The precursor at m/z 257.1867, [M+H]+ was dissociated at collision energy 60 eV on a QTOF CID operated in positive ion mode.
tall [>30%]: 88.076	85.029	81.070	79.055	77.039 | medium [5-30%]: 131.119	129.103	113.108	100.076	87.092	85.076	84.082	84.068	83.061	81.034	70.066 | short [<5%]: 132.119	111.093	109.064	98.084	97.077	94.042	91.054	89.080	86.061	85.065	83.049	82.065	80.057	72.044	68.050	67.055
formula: C13H24N2O3
name: 1-[4-(2-hydroxyethyl)piperazin-1-yl]-3-(oxolan-2-yl)propan-1-one
smiles: N1(CCO)CCN(C(=O)CCC2CCCO2)CC1
